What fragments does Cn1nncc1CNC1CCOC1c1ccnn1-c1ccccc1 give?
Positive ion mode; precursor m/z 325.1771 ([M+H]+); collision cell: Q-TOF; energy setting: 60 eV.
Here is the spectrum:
# m/z (Th)	I(rel)	Annotation
77.040	164	C6H5+
84.057	261	C3H6N3+
91.056	104
103.055	227
104.052	78
117.059	372
128.050	110	C9H6N+
130.066	999
145.077	255	C9H9N2+
155.061	82	C10H7N2+
156.070	199	C10H8N2+
157.077	443	C10H9N2+
167.073	275	C12H9N+
168.078	172
CCS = 169.3
